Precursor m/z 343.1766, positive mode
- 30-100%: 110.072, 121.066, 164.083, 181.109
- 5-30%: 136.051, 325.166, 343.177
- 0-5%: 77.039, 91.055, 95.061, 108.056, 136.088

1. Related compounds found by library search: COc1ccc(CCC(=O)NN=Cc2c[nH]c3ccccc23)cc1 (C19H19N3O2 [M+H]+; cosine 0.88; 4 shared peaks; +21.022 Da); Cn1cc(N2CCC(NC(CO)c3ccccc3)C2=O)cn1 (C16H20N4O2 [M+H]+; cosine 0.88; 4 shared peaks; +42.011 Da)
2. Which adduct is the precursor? [M+H]+
3. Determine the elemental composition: C18H22N4O3
4. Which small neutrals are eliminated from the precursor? H2O (water) to 325.166
5. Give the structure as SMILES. COc1ccc(CCC(=O)NC2CCN(c3cnn(C)c3)C2=O)cc1
6. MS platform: Bruker timsTOF Pro 2
7. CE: 20/40/60 eV combined
8. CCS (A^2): 179.4
